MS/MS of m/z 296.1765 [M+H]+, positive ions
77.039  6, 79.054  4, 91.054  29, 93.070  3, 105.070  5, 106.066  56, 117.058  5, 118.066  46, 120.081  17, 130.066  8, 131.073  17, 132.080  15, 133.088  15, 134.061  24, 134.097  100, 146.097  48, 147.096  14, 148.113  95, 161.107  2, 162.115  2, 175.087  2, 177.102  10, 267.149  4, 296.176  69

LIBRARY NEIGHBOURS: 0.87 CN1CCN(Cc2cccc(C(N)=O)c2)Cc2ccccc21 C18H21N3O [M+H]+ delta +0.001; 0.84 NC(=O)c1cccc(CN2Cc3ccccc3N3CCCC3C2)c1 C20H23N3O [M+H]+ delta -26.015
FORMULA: C18H21N3O
FRAGMENTS: 148.113 C10H14N+, 146.097 C10H12N+, 134.097 C9H12N+, 118.066 C8H8N+, 106.066 C7H8N+
SMILES: CN1CCN(Cc2ccc(C(N)=O)cc2)Cc2ccccc21
INSTRUMENT: Bruker timsTOF Pro 2
COLLISION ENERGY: 20/40/60 eV combined
CCS: 175.0
